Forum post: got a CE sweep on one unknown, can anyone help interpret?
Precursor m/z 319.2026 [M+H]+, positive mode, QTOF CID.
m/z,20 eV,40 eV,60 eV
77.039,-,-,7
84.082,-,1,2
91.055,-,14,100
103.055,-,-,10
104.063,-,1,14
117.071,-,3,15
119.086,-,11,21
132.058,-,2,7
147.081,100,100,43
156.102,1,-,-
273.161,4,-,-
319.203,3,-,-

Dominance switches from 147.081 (C10H11O+) to 91.055 (C7H7+) across the collision energy range.
fragments: 147.081 C10H11O+; 119.086 C9H11+; 117.071 C9H9+; 104.063 C8H8+; 103.055 C8H7+; 91.055 C7H7+
formula: C18H26N2O3
smiles: CCOC(=O)N1CCC(NC(=O)c2ccc(C(C)C)cc2)CC1
name: ethyl 4-[4-(propan-2-yl)benzamido]piperidine-1-carboxylate
